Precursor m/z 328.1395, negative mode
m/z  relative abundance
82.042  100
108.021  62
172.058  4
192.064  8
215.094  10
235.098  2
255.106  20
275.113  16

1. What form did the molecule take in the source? [M-H]-
2. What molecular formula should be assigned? C14H18F3N5O
3. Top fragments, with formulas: 275.113 C11H14F3N4O-; 255.106 C11H13F2N4O-; 215.094 C11H11N4O-; 192.064 C8H9F3NO-; 108.021 C4H2N3O-
4. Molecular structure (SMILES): N#CCCn1ccc(NC(=O)NC(C2CCCC2)C(F)(F)F)n1
5. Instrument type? Bruker timsTOF Pro 2
6. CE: 20/40/60 eV combined
7. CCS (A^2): 178.8
